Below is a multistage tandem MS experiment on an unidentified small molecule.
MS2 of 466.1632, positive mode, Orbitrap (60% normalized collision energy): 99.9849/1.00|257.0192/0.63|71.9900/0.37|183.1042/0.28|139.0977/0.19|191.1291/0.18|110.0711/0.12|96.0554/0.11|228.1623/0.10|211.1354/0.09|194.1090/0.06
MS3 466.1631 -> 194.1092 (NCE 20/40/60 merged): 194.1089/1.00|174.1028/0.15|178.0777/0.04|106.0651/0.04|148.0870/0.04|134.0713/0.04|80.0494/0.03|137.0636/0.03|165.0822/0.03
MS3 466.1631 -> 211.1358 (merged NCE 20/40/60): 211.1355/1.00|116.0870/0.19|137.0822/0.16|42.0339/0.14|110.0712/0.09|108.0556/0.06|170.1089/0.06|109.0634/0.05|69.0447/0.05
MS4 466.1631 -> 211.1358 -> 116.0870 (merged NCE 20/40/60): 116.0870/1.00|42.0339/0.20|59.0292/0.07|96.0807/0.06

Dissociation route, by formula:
C20H23F3N7OS+ -(C10H10F2N4OS)-> C10H13FN3+
C20H23F3N7OS+ -(C10H7F2N3OS)-> C10H16FN4+ -(C4H5N3)-> C6H11FN+
Which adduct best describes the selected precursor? [M+H]+. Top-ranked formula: C20H22F3N7OS. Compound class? Azoles / Thiazoles. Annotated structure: Cn1ncc(NC(=O)c2nc(-c3c(F)cccc3F)sc2N)c1N1CCC(N)C(F)CC1.
